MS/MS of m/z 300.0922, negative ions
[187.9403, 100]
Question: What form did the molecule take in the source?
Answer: [M-H]-
Question: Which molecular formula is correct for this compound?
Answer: C14H15N5OS
Question: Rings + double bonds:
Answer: 10
Question: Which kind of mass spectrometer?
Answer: Orbitrap ID-X
Question: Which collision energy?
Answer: 20% (normalized)
